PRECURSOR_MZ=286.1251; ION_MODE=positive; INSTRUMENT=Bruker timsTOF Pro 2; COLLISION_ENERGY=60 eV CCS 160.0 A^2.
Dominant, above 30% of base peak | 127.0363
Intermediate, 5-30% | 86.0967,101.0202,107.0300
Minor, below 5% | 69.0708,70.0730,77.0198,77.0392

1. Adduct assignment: [M+H]+
2. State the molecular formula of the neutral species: C14H17F2NO3
3. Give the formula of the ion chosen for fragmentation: C14H18F2NO3+
4. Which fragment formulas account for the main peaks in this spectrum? 127.0363 C7H5F2+, 86.0967 C5H12N+
5. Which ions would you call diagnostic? 86.0967 = leucine/isoleucine immonium
6. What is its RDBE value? 6
7. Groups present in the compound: carboxylic acid, amide, benzene ring, aryl fluoride
8. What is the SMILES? CCC(C)C(NC(=O)Cc1ccc(F)cc1F)C(=O)O
